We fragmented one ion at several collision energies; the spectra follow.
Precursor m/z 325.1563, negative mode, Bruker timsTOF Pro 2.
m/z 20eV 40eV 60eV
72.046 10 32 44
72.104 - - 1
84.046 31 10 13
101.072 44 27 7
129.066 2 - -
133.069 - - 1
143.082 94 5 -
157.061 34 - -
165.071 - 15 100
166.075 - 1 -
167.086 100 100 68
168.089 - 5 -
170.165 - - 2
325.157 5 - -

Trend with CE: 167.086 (C13H11-) dominant early, 165.071 (C13H9-) dominant late.
1. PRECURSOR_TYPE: [M-H]-
2. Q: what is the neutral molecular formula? C19H22N2O3
3. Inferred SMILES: CNC(=O)CCNC(=O)COC(c1ccccc1)c1ccccc1
